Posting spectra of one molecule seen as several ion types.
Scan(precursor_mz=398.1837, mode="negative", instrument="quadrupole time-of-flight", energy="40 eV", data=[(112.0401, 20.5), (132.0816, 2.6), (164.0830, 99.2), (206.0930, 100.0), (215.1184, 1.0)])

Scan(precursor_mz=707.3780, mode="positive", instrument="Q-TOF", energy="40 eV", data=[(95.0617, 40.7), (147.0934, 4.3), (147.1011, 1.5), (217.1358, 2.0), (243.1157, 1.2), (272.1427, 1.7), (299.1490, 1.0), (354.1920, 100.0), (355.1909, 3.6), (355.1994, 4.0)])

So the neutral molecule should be 353.1855 from 398.1837 as [M+HCOO]-, 353.1854 from 707.3780 as [2M+H]+.
FORMULA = C19H23N5O2
FRAGMENTS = from the [M+HCOO]- precursor, 206.0930 C10H12N3O2-; 164.0830 C8H10N3O-; 112.0401 C5H6NO2-
SMILES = n1ccc(C2C(C(=O)NCc3cnn(C)c3)CCC(=O)N2C2CC2)cc1
NAME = (2S,3S)-1-cyclopropyl-N-[(1-methyl-1H-pyrazol-4-yl)methyl]-6-oxo-2-(pyridin-4-yl)piperidine-3-carboxamide
